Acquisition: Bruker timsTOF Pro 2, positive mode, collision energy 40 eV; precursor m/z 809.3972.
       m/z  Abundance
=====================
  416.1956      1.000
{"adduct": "[2M+Na]+", "formula": "C23H27N3O3", "fragments": "416.1956 C23H27N3NaO3+"}
